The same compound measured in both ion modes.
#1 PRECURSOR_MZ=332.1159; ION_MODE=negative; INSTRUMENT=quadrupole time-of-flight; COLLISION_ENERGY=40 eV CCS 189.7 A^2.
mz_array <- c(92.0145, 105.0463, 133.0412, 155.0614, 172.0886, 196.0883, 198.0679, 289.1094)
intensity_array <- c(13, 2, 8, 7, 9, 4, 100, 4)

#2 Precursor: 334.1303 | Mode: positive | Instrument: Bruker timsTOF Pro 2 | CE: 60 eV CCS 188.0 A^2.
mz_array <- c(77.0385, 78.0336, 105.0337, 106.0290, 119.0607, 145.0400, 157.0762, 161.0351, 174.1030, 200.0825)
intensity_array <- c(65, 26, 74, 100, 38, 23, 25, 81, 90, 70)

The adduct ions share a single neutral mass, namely 333.1232 from 332.1159 as [M-H]-; 333.1230 from 334.1303 as [M+H]+.
Question: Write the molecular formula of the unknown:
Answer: C18H15N5O2
Question: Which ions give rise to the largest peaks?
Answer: from the [M-H]- precursor, 198.0679 C11H8N3O-, 172.0886 C10H10N3-, 155.0614 C10H7N2-, 133.0412 C7H5N2O-
Question: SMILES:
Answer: Cc1cnc(-c2cccc(NC(=O)c3cc(-c4ccco4)[nH]n3)c2)[nH]1
